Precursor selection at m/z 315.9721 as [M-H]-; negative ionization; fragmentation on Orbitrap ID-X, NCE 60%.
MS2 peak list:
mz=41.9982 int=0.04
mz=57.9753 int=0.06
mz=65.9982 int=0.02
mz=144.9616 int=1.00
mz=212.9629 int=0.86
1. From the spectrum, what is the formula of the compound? C11H9Cl2N3O2S
2. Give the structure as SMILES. COCc1nnc(NC(=O)c2c(Cl)cccc2Cl)s1
